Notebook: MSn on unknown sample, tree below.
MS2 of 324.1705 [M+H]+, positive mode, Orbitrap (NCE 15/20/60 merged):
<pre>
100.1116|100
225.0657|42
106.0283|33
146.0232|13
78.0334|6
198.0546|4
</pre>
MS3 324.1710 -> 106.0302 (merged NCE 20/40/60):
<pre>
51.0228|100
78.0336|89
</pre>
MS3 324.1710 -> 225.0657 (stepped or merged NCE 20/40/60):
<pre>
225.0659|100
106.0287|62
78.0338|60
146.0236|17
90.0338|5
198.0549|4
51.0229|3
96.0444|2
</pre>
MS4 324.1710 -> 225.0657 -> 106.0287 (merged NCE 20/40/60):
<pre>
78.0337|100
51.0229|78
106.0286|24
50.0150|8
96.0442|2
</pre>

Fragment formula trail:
C19H22N3O2+ -(C6H13N)-> C13H9N2O2+ -(C7H5NO)-> C6H4NO+
Question: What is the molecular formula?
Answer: C19H21N3O2
Question: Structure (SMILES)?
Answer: CC1CCN(C(=O)c2ccccc2NC(=O)c2cccnc2)CC1
